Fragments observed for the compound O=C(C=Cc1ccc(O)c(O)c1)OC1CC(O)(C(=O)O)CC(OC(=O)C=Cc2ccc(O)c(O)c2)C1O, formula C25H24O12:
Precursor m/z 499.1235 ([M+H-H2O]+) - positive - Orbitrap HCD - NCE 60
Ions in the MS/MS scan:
89.0383 = 8 [C7H5+], 95.0487 = 4 [C6H7O+], 107.0489 = 3 [C7H7O+], 117.0332 = 9 [C8H5O+], 135.0438 = 31 [C8H7O2+], 145.0283 = 27 [C9H5O2+], 163.0389 = 100 [C9H7O3+]
